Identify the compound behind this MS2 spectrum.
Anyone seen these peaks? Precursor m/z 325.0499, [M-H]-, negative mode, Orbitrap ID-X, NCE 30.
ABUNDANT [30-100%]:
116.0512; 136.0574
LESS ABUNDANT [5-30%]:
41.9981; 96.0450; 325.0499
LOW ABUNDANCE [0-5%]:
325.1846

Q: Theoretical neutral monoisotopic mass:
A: 326.0570
Q: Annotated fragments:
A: 136.0574 C5H8F2NO-, 116.0512 C5H7FNO-, 41.9981 CNO-
Q: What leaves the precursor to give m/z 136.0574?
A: C6H7NO2S2
Q: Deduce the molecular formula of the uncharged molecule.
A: C11H16F2N2O3S2
Q: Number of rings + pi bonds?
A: 4
Q: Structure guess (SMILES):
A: Cc1ncsc1CCS(=O)(=O)NC(=O)C(C)C(C)(F)F
